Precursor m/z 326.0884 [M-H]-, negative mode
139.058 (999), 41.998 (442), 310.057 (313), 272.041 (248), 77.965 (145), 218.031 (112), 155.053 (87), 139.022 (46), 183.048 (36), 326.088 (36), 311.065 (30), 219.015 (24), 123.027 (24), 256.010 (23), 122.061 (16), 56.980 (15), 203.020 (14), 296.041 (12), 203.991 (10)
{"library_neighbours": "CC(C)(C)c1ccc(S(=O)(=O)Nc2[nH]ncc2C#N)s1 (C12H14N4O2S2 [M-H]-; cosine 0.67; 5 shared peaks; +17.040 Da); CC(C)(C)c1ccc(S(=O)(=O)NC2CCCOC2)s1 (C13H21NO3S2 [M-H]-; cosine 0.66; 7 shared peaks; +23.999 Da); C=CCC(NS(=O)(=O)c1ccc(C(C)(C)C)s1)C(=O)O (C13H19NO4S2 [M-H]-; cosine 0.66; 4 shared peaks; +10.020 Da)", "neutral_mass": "327.0963", "candidate_formulas": "C16H14FN5S (+0.9 ppm), C7H18Cl2F3N7 (+1.2 ppm), C15H21NO3S2 (-1.9 ppm), C14H16F2N3O2P (+2.6 ppm); 28 CHNOPSFCl formulas within 5 ppm", "formula": "C15H21NO3S2", "fragments": "310.057 C14H16NO3S2-, 272.041 C11H14NO3S2-, 139.058 C8H11S-, 77.965 NO2S-, 41.998 CNO-", "smiles": "CC(C)(C)c1ccc(S(=O)(=O)NC(=O)C2CC=CCC2)s1", "instrument": "Orbitrap ID-X", "collision_energy": "NCE 60"}
